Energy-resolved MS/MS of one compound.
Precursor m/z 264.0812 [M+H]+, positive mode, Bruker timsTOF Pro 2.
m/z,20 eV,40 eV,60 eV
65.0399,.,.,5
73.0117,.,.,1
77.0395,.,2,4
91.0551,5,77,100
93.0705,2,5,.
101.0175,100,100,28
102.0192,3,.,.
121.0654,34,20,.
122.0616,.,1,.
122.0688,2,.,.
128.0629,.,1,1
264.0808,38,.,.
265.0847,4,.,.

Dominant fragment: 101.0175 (C3H5N2S+) at low energy, 91.0551 (C7H7+) at high energy.
For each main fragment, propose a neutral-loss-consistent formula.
121.0654 C8H9O+; 101.0175 C3H5N2S+; 91.0551 C7H7+
Elemental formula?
C12H13N3O2S
Annotated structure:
c1cccc(OC)c1CNC(=O)c1snnc1C
